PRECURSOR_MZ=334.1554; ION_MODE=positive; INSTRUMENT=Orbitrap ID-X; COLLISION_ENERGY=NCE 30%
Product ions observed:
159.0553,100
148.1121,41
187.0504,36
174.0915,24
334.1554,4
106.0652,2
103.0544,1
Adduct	[M+H]+
Neutral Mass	333.1477
Formula	C20H19N3O2
Fragments	187.0504 C10H7N2O2+; 174.0915 C11H12NO+; 159.0553 C9H7N2O+; 148.1121 C10H14N+
Smiles	CC1Cc2ccccc2N(C(=O)Cc2n[nH]c(=O)c3ccccc23)C1
